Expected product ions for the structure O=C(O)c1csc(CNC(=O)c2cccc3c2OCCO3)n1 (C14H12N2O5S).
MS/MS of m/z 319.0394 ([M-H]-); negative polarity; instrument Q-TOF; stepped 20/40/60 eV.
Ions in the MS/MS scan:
high | 275.049,230.015
mid | 319.039,229.008
low | 198.042,234.022
